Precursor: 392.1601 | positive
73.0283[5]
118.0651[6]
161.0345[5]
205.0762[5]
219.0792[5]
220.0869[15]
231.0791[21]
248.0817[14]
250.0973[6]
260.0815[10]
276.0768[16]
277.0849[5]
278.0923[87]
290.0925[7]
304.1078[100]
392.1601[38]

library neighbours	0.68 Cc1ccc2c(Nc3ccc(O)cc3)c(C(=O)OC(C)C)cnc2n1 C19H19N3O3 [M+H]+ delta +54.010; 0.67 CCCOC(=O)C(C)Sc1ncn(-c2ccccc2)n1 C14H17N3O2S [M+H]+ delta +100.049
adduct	[M+H]+
formula	C22H21N3O4
precursor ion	C22H22N3O4+
fragments	118.0651 C8H8N+
rdbe	14
name	Icotinib
smiles	C#Cc1cccc(Nc2ncnc3cc4c(cc23)OCCOCCOCCO4)c1
instrument	Orbitrap ID-X
collision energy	stepped or merged NCE 20/45/60
